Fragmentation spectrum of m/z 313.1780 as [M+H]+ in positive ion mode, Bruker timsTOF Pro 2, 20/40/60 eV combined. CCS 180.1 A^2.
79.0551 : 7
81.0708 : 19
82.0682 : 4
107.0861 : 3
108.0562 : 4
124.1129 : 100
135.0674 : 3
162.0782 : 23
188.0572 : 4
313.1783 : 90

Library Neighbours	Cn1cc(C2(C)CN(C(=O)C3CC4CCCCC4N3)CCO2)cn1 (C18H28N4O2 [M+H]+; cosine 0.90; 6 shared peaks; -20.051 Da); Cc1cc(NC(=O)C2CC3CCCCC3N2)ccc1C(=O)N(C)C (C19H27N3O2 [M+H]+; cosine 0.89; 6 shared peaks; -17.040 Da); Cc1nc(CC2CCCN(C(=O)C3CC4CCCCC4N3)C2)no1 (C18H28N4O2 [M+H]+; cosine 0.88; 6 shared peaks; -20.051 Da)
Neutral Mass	312.1699
Formula	C16H20N6O
Fragments	188.0572 C8H6N5O+, 162.0782 C7H8N5+, 124.1129 C8H14N+, 108.0562 C5H6N3+, 107.0861 C8H11+, 81.0708 C6H9+, 79.0551 C6H7+
Smiles	O=C(Nc1cnn(-c2ncccn2)c1)C1CC2CCCCC2N1
